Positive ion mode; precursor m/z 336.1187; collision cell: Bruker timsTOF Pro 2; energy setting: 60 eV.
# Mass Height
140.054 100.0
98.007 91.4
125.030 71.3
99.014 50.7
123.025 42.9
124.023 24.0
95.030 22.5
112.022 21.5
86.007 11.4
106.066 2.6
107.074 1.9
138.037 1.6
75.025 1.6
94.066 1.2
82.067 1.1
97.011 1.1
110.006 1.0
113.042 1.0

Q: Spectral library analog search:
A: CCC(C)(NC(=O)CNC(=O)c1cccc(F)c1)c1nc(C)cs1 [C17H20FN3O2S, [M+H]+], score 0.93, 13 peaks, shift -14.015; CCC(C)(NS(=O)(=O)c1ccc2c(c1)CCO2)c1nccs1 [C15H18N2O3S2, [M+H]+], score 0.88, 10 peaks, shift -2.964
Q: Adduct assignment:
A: [M+H]+
Q: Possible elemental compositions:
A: C10H24Cl2FN5S (+0.2 ppm), C12H21ClF3NO4 (+0.9 ppm), C10H17F4N3O5 (+3.0 ppm), C16H18FN3O2S (+3.1 ppm); 69 CHNOPSFCl formulas within 10 ppm
Q: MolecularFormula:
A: C16H18FN3O2S
Q: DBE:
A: 9
Q: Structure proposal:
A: c1(C(C)(CC)NC(=O)CNC(=O)c2cccc(F)c2)nccs1
Q: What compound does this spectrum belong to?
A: 2-[(3-fluorophenyl)formamido]-N-[2-(1,3-thiazol-2-yl)butan-2-yl]acetamide
